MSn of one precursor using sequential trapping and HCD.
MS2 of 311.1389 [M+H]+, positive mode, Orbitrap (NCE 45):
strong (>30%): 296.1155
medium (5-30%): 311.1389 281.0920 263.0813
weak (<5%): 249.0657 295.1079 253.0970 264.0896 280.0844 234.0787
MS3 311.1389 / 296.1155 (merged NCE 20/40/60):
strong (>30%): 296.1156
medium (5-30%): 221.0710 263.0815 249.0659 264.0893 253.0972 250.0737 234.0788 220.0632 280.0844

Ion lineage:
C18H19N2O3+, minus CH3 gives C17H16N2O3+
1. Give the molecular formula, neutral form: C18H18N2O3
2. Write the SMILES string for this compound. COc1ccc(-c2ccnc3c(OC)ccc(N)c23)cc1OC
3. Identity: 4-(3,4-dimethoxyphenyl)-8-methoxy-5-quinolinylamine
